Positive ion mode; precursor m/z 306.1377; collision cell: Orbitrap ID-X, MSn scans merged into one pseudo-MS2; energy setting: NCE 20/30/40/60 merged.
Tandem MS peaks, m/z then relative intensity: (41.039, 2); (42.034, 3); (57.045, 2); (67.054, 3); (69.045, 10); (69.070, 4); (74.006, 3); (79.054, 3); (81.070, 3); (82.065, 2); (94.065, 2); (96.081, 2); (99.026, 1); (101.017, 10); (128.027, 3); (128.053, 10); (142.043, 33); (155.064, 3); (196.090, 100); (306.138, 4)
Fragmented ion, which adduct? [M+H]+. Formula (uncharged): C14H19N5OS. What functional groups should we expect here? piperidine; pyrimidine. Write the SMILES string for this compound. n1sc(N2CCCC(COc3ncc(C)cn3)C2)nc1C.
